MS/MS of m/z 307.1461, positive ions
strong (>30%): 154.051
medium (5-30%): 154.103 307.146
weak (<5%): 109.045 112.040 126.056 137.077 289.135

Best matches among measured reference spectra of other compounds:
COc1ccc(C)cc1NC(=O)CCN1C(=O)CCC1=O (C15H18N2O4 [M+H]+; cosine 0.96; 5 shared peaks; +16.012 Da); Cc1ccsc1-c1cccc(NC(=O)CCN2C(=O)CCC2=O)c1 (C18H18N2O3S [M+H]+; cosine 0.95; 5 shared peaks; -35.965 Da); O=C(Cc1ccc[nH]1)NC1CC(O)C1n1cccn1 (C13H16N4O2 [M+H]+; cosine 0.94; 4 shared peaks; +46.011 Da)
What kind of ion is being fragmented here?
[M+H]+
So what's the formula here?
C16H19FN2O3
Can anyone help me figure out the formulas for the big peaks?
154.103 C9H13FN+, 154.051 C7H8NO3+
Best-matching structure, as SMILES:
O=C(CCN1C(=O)CCC1=O)NCCCc1cccc(F)c1
What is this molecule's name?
3-(2,5-dioxopyrrolidin-1-yl)-N-[3-(3-fluorophenyl)propyl]propanamide
Instrument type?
Bruker timsTOF Pro 2
Collision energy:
20 eV
Collision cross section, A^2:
166.2
